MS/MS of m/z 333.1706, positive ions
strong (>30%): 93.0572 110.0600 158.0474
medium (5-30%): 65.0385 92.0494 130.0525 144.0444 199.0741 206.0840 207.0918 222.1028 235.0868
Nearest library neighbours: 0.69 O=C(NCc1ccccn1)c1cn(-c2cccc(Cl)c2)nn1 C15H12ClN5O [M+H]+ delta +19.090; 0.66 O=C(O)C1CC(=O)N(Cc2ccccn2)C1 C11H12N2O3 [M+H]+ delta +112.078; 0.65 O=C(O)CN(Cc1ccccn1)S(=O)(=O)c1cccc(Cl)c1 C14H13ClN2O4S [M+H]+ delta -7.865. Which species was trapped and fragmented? [M+H]+. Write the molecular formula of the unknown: C20H20N4O. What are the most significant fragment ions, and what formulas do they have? 235.0868 C15H11N2O+, 222.1028 C14H12N3+, 207.0918 C14H11N2+, 206.0840 C14H10N2+, 199.0741 C11H9N3O+, 110.0600 C6H8NO+, 93.0572 C6H7N+, 92.0494 C6H6N+. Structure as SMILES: CCCCc1nnc(-c2cc3ccccc3n2Cc2ccccn2)o1. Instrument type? Orbitrap ID-X. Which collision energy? NCE 60.
